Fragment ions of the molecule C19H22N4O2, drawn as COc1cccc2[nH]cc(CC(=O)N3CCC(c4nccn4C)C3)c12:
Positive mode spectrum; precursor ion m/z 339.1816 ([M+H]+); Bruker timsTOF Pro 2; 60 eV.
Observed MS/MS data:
mz,intensity,formula
130.066,100,C9H8N+
123.093,59,C7H11N2+
160.077,25,C10H10NO+
103.055,22,
117.058,19,C8H7N+
95.061,19,C5H7N2+
132.082,13,C9H10N+
145.053,13,
83.061,10,C4H7N2+
152.119,9,C8H14N3+
109.077,7,C6H9N2+
128.051,7,C9H6N+
77.039,7,C6H5+
129.058,7,C9H7N+
121.077,4,C7H9N2+
188.072,4,C11H10NO2+
157.053,4,
173.048,3,
Collision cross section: 174.3
